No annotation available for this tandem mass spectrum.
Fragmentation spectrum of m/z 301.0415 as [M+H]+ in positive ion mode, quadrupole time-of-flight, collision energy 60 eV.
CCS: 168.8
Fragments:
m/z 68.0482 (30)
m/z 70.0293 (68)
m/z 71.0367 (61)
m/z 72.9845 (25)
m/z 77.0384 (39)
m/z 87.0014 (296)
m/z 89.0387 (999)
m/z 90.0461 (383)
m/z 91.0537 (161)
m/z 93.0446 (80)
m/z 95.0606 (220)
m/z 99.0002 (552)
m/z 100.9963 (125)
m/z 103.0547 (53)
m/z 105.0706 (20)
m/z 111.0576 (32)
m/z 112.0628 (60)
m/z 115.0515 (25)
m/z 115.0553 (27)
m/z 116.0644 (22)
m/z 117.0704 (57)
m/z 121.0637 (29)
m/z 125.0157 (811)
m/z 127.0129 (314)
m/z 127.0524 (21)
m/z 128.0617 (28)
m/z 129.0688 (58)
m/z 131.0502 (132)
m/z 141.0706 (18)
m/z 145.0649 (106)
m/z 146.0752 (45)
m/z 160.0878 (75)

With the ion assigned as [M+H]+, the free molecule has mass 301.0415 - 1.0073 = 300.0342.
Of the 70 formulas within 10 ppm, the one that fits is C12H13ClN2O3S (+2.3 ppm, RDBE 7).
Given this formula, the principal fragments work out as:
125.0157 C7H6Cl+, loss of C5H8N2O3S; chlorobenzyl
112.0628 C5H8N2O+, loss of C7H6ClO2S
95.0606 C5H7N2+, loss of C7H7ClO3S
93.0446 C5H5N2+, loss of C7H9ClO3S
91.0537 C7H7+, loss of C5H7ClN2O3S
90.0461 C7H6+, loss of C5H8ClN2O3S
89.0387 C7H5+, loss of C5H9ClN2O3S
This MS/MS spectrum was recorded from Cc1ccc(S(=O)(=O)Nc2onc(C)c2C)cc1Cl, which has the formula C12H13ClN2O3S.
